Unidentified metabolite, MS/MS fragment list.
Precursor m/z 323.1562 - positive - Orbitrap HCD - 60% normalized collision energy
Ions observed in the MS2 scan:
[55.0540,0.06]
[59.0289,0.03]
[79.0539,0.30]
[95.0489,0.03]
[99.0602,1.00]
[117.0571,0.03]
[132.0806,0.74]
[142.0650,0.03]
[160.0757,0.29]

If [M+H]+ is correct, the neutral compound is 323.1562 - 1.0073 = 322.1489 Da.
22 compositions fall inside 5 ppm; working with C17H20F2N2O2 (-1.1 ppm; RDBE 8).
Interpreting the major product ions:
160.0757 C10H10NO+, loss of C7H11F2NO
132.0806 C9H10N+, loss of C8H11F2NO2
117.0571 C8H7N+, loss of C9H14F2NO2
99.0602 C6H8F+, loss of C11H13FN2O2
79.0539 C6H7+, loss of C11H14F2N2O2
55.0540 C4H7+, loss of C13H14F2N2O2
Annotation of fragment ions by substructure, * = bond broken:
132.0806 *C1Cc2ccccc2N(*)C1
79.0539 *c1ccccc1*
We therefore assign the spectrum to N1(C(=O)C2CCCC(F)(F)C2)CC(C(N)=O)Cc2ccccc21, a compound of formula C17H20F2N2O2.
